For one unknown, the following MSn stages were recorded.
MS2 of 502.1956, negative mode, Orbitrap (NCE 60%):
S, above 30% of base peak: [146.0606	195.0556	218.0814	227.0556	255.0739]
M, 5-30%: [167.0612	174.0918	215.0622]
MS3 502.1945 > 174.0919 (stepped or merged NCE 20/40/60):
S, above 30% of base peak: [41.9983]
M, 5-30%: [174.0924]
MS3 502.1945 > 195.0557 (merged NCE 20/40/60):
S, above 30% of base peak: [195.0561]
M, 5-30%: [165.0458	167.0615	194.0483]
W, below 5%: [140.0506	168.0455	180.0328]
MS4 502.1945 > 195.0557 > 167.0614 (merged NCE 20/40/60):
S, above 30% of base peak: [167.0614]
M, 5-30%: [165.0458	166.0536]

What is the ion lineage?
C26H27F3N3O4- -(C15H15F3N2O3)-> C11H12NO-
What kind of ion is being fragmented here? [M-H]-. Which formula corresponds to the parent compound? C26H28F3N3O4. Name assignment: glucagon receptor antagonists-4. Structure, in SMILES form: CCCC(Oc1cc(C)c(-n2cc(C(F)(F)F)cn2)c(C)c1)c1ccc(C(=O)NCCC(=O)O)cc1.
